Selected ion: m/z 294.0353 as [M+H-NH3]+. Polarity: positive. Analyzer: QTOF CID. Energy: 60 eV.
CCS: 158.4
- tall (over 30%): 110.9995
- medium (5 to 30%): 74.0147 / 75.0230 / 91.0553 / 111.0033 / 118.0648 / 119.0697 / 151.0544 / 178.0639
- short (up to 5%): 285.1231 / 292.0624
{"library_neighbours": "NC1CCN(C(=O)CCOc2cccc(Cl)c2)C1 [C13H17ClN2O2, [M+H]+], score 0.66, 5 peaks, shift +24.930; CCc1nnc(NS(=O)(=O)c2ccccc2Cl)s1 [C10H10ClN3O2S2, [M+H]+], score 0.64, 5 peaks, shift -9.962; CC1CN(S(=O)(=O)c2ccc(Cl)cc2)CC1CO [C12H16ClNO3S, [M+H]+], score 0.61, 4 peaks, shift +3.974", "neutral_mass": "310.0543", "candidate_formulas": "C14H15ClN2O2S (+1.0 ppm), C9H17F3O4S2 (+8.2 ppm), C7H15ClF3N4O2P (-8.9 ppm); 82 CHNOPSFCl formulas within 10 ppm", "formula": "C14H15ClN2O2S", "fragments": "118.0648 C8H8N+; 110.9995 C6H4Cl+; 91.0553 C7H7+; 75.0230 C6H3+; 74.0147 C6H2+", "smiles": "C(N)(CNS(=O)(=O)c1ccccc1Cl)c1ccccc1", "name": "N-(2-amino-2-phenylethyl)-2-chlorobenzene-1-sulfonamide"}
